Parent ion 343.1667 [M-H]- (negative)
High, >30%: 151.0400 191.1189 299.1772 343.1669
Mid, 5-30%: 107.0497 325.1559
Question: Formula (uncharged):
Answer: C19H24N2O4
Question: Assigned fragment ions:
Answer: 325.1559 C19H21N2O3-; 299.1772 C18H23N2O2-; 191.1189 C11H15N2O-; 151.0400 C8H7O3-; 107.0497 C7H7O-
Question: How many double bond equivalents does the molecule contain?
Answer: 9
Question: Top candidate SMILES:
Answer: CCCC(=O)Nc1cccc(NC(=O)C2CC=CCC2C(=O)O)c1C
Question: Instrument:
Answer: Bruker timsTOF Pro 2
Question: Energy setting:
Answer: 20 eV
Question: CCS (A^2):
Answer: 189.8
